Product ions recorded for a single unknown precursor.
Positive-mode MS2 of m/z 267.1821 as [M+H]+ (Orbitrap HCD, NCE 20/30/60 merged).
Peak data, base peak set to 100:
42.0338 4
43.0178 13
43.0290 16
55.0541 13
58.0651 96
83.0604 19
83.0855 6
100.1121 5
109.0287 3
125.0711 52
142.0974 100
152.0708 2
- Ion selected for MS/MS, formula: C13H23N4O2+
- Fragment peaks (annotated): 142.0974 C6H12N3O+, 125.0711 C6H9N2O+, 58.0651 C3H8N+
- Predicted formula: C13H22N4O2
- How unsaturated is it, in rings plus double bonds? 5
- Can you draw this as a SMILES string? Cc1nc(C(C)(C)NC(=O)NCC2CCCC2)no1
